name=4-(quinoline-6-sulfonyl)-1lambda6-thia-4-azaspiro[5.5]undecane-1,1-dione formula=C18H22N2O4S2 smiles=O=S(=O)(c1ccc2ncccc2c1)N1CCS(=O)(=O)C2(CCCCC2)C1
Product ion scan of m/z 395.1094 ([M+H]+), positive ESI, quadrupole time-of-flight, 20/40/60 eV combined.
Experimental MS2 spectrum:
<pre>
    mass = 102.0469 | I = 0.02
    mass = 128.0498 | I = 0.03 | id = C9H6N+
    mass = 129.0579 | I = 0.52 | id = C9H7N+
    mass = 138.1283 | I = 0.03 | id = C9H16N+
    mass = 143.0735 | I = 0.12
    mass = 146.0605 | I = 0.27
    mass = 194.0276 | I = 0.08 | id = C9H8NO2S+
    mass = 395.1110 | I = 1.00 | id = C18H23N2O4S2+
</pre>
Collision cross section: 197.4
